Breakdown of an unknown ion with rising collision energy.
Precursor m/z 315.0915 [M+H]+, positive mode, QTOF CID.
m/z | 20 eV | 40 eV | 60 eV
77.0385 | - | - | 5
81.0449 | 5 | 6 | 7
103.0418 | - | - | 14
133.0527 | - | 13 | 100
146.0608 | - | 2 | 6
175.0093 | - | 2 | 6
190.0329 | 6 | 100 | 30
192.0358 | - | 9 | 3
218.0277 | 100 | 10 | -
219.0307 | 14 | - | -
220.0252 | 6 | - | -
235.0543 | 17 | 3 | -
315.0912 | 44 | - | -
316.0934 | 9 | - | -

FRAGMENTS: 235.0543 C11H11N2O2S+; 218.0277 C11H8NO2S+; 190.0329 C10H8NOS+
FORMULA: C15H14N4O2S
NAME: N-[(1H-imidazol-2-yl)methyl]-2-(4-methoxyphenyl)-1,3-thiazole-5-carboxamide
SMILES: COc1ccc(-c2ncc(C(=O)NCc3ncc[nH]3)s2)cc1
